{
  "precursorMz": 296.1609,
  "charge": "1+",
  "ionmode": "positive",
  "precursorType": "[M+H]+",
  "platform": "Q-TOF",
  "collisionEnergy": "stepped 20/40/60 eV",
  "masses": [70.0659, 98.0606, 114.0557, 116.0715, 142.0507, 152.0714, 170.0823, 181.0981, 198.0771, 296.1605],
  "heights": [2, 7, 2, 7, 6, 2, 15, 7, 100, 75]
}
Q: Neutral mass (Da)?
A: 295.1532
Q: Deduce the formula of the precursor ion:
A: C14H22N3O4+
Q: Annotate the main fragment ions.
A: 181.0981 C9H13N2O2+; 170.0823 C8H12NO3+; 142.0507 C6H8NO3+; 116.0715 C5H10NO2+; 98.0606 C5H8NO+
Q: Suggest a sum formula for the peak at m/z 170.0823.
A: C8H12NO3+
Q: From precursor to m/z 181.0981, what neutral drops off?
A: C5H9NO2
Q: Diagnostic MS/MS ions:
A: 70.0659 = pyrrolinium (proline/pyrrolidine immonium)
Q: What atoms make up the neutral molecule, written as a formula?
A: C14H21N3O4
Q: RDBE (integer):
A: 6
Q: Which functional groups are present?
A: carboxylic acid; amide; pyrrolidine
Q: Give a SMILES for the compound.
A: CC(C)(C)c1noc(CCC(=O)N2CCC(C(=O)O)C2)n1
